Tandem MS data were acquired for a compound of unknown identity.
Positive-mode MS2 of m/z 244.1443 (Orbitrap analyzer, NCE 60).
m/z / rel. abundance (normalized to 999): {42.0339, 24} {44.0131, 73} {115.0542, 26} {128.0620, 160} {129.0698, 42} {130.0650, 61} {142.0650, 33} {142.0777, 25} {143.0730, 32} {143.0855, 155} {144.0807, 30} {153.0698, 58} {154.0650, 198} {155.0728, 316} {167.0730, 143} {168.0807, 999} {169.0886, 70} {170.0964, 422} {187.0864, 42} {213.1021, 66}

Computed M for [M+H]+: 244.1443 - 1.0073 = 243.1370
We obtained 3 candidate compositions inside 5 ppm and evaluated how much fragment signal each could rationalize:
C14H17N3O -0.6 ppm, 100%
C6H19ClFN7 -1.8 ppm, 4%
C9H17F4N3 +4.8 ppm, 1%
C6H19ClFN7 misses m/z 168.0807; C14H17N3O gets it as C12H10N+.
Taking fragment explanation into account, C14H17N3O ranks highest (-0.6 ppm; RDBE 8).
Fragments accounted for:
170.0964 C12H12N+, loss of C2H6N2O
168.0807 C12H10N+, loss of C2H8N2O
167.0730 C12H9N+, loss of C2H9N2O
155.0728 C11H9N+, loss of C3H9N2O
154.0650 C11H8N+, loss of C3H10N2O
128.0620 C10H8+, loss of C4H10N3O
44.0131 CH2NO+, loss of C13H16N2
Assign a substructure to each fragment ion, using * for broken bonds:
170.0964 *c1ccc2[nH]c3c(c2c1)CC(*)CC3
168.0807 *c1ccc2[nH]c3c(c2c1)CC(*)CC3
167.0730 *c1ccc2[nH]c3c(c2c1)CC(*)CC3
Class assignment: Carbazoles
The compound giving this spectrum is Frovatriptan, C14H17N3O, SMILES CNC1CCc2[nH]c3ccc(C(N)=O)cc3c2C1.
